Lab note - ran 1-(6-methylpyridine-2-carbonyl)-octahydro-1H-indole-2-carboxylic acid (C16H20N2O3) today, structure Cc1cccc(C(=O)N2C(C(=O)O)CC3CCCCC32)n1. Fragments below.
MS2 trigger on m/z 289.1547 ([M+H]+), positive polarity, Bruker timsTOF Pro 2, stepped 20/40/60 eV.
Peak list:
289.155;1000
92.050;877
243.150;750
137.071;189
120.045;177
124.113;142
163.087;54
225.139;53
